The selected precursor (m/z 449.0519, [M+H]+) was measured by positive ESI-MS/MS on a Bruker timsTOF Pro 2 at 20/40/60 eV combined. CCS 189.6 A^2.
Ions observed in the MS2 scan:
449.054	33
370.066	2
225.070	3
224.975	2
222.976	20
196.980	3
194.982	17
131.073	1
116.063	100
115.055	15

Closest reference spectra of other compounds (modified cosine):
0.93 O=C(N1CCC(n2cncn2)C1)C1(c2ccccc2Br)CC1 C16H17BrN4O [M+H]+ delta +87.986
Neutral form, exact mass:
448.0456
Identify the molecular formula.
C20H21BrN2O3S
Count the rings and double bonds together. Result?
11
Which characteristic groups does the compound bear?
amide, aniline nitrogen, sulfonamide, benzene ring, aryl bromide
Any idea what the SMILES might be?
CS(=O)(=O)N1CCN(C(=O)C2(c3cccc(Br)c3)CC2)Cc2ccccc21
